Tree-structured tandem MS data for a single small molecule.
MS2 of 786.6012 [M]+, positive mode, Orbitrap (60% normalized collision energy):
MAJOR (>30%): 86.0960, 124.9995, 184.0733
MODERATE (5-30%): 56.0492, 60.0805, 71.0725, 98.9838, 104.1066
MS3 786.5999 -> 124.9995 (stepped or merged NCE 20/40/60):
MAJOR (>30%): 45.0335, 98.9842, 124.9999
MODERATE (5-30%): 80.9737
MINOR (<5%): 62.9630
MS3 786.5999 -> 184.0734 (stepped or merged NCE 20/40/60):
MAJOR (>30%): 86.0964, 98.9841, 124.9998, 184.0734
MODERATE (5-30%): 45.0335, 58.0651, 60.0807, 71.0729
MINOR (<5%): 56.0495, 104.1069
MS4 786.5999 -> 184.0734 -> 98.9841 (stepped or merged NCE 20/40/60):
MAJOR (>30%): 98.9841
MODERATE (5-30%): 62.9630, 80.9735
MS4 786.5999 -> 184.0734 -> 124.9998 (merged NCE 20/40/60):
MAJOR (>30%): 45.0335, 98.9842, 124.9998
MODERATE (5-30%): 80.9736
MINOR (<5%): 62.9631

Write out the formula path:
C44H85NO8P+ -(C42H79NO4)-> C2H6O4P+
C44H85NO8P+ -(C39H70O4)-> C5H15NO4P+ -(C5H11N)-> H4O4P+
C44H85NO8P+ -(C39H70O4)-> C5H15NO4P+ -(C3H9N)-> C2H6O4P+
Elemental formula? C44H85NO8P+. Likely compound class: Glycerophospholipids. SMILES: CCCCCCCCC=CCCCCCCCC(=O)OCC(COP(=O)(O)OCC[N+](C)(C)C)OC(=O)CCCCCCCC=CCCCCCCCC. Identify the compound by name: 1,2-Dioleoyl-sn-Glycero-3-Phosphocholine.
